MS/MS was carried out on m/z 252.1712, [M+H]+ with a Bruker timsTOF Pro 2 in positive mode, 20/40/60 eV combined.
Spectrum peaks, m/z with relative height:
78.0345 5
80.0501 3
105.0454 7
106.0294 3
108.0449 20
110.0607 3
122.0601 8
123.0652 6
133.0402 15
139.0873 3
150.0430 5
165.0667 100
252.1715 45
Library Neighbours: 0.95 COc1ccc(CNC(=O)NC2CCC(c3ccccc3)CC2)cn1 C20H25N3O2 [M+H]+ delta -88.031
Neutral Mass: 251.1634
Candidate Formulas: C13H21N3O2 (+2.2 ppm), C10H22FN3O3 (-2.4 ppm), C11H26NO3P (-4.4 ppm), C12H26ClNO2 (-5.1 ppm), C8H22ClN7 (+5.6 ppm)
Formula: C13H21N3O2
Fragments: 165.0667 C8H9N2O2+; 133.0402 C7H5N2O+; 122.0601 C7H8NO+; 108.0449 C6H6NO+; 105.0454 C6H5N2+
Rdbe: 5
Smiles: CCC(CC)NC(=O)NCc1ccc(OC)nc1
Name: 1-[(6-methoxypyridin-3-yl)methyl]-3-(pentan-3-yl)urea
